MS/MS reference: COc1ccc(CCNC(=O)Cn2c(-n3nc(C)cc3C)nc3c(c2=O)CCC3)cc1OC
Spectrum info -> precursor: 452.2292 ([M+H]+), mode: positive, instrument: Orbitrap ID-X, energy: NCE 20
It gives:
up to 5%: 231.124. 5 to 30%: 271.119. over 30%: 452.229.
